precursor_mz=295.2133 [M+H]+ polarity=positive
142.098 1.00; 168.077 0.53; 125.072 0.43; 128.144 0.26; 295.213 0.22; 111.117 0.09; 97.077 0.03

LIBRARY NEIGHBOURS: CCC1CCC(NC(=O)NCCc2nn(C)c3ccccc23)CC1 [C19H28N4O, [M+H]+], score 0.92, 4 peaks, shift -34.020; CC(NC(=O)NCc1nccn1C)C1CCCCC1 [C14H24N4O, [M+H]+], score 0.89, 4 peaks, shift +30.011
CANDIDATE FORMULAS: C15H26N4O2 (+1.5 ppm), C12H27FN4O3 (-2.4 ppm), C14H30O6 (+6.1 ppm); 10 CHNOPSFCl formulas within 10 ppm
FORMULA: C15H26N4O2
FRAGMENTS: 168.077 C7H10N3O2+, 142.098 C6H12N3O+, 128.144 C8H18N+, 125.072 C6H9N2O+, 111.117 C8H15+
RDBE: 5
GROUPS: urea
SMILES: CCC1(CNC(=O)NCCCc2nc(C)no2)CCCC1
NAME: 3-[(1-ethylcyclopentyl)methyl]-1-[3-(3-methyl-1,2,4-oxadiazol-5-yl)propyl]urea
INSTRUMENT: Bruker timsTOF Pro 2
COLLISION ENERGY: 20 eV
CCS: 176.4
